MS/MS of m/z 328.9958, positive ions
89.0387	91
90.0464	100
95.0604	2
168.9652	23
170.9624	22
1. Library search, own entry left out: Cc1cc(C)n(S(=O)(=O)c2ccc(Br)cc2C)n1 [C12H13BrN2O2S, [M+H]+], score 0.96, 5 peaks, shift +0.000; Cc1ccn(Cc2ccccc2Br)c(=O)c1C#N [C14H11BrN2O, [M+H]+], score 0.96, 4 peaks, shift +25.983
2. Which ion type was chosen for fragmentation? [M+H]+
3. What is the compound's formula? C12H13BrN2O2S
4. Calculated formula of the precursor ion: C12H14BrN2O2S+
5. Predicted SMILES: Cc1cc(C)n(S(=O)(=O)c2cc(Br)ccc2C)n1
6. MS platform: Bruker timsTOF Pro 2
7. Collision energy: 60 eV
8. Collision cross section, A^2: 159.5
